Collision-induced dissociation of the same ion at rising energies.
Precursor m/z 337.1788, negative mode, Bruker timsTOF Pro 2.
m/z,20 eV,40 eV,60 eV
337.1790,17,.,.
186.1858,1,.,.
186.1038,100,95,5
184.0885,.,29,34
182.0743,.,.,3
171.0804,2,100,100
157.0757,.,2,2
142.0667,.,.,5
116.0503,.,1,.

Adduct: [M-H]-
Fragments: 186.1038 C11H12N3-, 184.0885 C11H10N3-
Formula: C18H22N6O
Smiles: Cc1ccccc1-c1cc(NC(=O)NCCCn2ccnc2)n(C)n1
